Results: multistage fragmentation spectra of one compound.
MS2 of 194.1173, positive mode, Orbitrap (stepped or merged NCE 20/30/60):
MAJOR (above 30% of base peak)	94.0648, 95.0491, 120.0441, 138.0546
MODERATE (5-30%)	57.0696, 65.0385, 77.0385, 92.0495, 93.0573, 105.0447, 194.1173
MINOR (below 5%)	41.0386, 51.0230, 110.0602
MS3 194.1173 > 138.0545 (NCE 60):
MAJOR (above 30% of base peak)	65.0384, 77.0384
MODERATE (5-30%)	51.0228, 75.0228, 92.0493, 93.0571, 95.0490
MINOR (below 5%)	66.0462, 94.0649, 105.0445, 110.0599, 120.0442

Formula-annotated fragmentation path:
C11H16NO2+ -(C4H8)-> C7H8NO2+
Which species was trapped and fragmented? [M+H]+
What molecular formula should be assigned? C11H15NO2
Q: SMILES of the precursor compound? CCCCOC(=O)c1ccc(N)cc1
What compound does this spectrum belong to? Butyl 4-aminobenzoate
